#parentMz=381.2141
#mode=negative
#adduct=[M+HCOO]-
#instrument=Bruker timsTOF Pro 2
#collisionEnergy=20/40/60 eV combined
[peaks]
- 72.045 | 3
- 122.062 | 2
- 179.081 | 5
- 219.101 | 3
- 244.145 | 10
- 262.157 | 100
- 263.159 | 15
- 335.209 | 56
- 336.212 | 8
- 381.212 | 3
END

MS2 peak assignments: 335.209 C17H27N4O3-, 262.157 C14H20N3O2-, 244.145 C14H18N3O-, 179.081 C9H11N2O2-, 72.045 C3H6NO-. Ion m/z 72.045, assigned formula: C3H6NO-. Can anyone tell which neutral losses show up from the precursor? CH2O2 (formic acid from the adduct) to 335.209. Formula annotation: C17H28N4O3. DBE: 6. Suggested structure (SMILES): CNC(=O)CC1(O)CCCN(C(=O)c2cn(C)nc2C(C)(C)C)C1.
